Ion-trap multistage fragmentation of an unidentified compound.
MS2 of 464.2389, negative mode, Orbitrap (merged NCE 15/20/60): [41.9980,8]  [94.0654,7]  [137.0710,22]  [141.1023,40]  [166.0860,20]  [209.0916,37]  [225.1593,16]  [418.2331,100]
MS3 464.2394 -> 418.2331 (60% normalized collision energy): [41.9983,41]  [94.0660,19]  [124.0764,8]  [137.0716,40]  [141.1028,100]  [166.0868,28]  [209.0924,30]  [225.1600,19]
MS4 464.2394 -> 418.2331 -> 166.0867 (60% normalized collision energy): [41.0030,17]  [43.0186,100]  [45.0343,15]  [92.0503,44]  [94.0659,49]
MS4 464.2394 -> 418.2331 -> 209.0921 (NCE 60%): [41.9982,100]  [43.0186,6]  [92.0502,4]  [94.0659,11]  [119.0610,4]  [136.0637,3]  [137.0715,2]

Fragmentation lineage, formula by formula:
C23H34N3O7- -(CH2O2)-> C22H32N3O5- -(C13H20N2O3)-> C9H12NO2-
C23H34N3O7- -(CH2O2)-> C22H32N3O5- -(C12H19NO2)-> C10H13N2O3-
1. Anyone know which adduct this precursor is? [M+HCOO]-
2. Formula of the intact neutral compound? C22H33N3O5
3. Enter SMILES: C1CN(C(=O)c2[nH]c(C)c(C(=O)OCC)c2C)CCC1CC(=O)NCC1CCCO1
